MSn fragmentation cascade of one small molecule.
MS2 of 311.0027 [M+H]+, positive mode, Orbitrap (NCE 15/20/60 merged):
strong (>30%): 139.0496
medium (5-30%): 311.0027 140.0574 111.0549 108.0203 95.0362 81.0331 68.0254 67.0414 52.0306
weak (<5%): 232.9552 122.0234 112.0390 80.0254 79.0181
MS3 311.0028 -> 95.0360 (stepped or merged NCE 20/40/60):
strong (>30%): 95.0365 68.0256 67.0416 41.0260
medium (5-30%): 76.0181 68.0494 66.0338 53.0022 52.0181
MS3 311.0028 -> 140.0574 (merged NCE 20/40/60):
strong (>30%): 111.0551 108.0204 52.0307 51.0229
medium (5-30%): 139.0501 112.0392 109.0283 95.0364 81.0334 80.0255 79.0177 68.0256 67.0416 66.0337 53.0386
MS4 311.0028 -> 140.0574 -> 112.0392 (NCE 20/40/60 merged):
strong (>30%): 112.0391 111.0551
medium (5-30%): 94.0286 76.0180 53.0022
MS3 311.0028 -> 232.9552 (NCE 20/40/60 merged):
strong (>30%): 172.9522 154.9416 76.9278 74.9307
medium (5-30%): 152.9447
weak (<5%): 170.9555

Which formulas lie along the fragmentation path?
C12H12BrN2O3+ -(C7H7BrNO2)-> C5H5NO+
C12H12BrN2O3+ -(C6H4BrO)-> C6H8N2O2+ -(CH2N)-> C5H6NO2+
FORMULA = C12H11BrN2O3
SMILES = NNC(=O)c1ccc(COc2ccccc2Br)o1
